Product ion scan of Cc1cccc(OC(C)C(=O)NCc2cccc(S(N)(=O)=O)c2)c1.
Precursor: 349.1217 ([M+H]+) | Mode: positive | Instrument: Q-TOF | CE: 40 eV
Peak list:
77.0400	12 "C6H5+"
79.0548	19 "C6H7+"
91.0550	43 "C7H7+"
105.0575	13 "C7H7N+"
105.0705	8 "C8H9+"
106.0657	24 "C7H8N+"
107.0862	15 "C8H11+"
115.0552	18 "C9H7+"
117.0703	11 "C9H9+"
121.0657	11 "C8H9O+"
135.0815	68 "C9H11O+"
154.0782	8
170.0274	100 "C7H8NO2S+"
179.0850	11
182.0731	14
197.0971	43
CCS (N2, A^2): 188.4
